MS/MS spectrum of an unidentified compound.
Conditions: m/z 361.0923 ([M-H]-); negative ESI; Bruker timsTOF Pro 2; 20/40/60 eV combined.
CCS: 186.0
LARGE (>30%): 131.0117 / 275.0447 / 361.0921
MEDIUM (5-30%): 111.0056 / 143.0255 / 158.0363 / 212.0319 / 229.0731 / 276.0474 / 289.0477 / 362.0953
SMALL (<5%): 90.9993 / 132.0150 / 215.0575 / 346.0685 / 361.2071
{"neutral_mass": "362.0991", "precursor_ion": "C17H12F3N4O2-", "fragments": "143.0255 C8H3N2O-, 131.0117 C6H2F3-, 111.0056 C6HF2-", "formula": "C17H13F3N4O2", "rdbe": "12", "groups": "amide, aniline nitrogen, benzene ring, aryl fluoride", "smiles": "CN(C)c1nnc(-c2ccc(NC(=O)c3cc(F)c(F)c(F)c3)cc2)o1"}
